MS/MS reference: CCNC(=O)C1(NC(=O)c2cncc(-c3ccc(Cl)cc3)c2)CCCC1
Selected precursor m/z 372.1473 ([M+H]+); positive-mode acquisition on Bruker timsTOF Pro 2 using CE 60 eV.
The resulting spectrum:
188.0270=100% C11H7ClN+
218.0374=25% C12H9ClNO+
190.0423=24% C11H9ClN+
153.0580=22% C11H7N+
216.0217=21% C12H7ClNO+
191.0350=13%
152.0506=10% C11H6N+
299.0945=10% C17H16ClN2O+
242.0601=10%
161.0161=9%
244.0513=7%
241.0531=7% C14H10ClN2+
233.0479=7% C12H10ClN2O+
155.0730=7% C11H9N+
270.0558=7%
